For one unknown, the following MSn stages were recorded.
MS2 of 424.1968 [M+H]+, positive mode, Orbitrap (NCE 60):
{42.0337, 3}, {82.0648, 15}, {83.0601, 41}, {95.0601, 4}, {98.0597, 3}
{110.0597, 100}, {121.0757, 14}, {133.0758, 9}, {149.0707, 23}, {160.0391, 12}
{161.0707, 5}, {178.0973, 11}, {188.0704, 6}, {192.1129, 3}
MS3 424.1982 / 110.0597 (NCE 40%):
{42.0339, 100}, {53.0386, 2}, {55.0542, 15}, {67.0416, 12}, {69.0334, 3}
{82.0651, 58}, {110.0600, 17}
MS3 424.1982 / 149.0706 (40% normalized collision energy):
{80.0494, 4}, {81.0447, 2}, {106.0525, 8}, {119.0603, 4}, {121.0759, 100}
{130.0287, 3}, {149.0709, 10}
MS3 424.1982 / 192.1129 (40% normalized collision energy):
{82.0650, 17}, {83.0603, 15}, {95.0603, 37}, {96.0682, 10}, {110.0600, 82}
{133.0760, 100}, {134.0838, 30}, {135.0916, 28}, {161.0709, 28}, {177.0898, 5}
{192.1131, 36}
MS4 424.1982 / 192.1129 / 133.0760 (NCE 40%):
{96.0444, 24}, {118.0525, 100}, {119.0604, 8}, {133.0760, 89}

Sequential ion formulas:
C22H26N5O4+, minus C16H18N4O3 gives C6H8NO+
C22H26N5O4+, minus C14H17N3O3 gives C8H9N2O+
C22H26N5O4+, minus C12H12N2O3 gives C10H14N3O+, minus C2H5NO gives C8H9N2+
{"formula": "C22H25N5O4", "smiles": "CN1C(=O)CC(CNC(=O)CCCN2C(=O)c3ccccc3C2=O)C1c1nccn1C"}
